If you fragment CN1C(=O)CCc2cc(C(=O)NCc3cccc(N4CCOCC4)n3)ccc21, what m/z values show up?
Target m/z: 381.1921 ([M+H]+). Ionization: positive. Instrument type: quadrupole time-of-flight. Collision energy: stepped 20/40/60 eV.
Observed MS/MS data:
- ABUNDANT, >30%: 188.072, 381.193
- LESS ABUNDANT, 5-30%: 117.058, 132.081, 160.077
- LOW ABUNDANCE, <5%: 142.066
CCS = 199.1
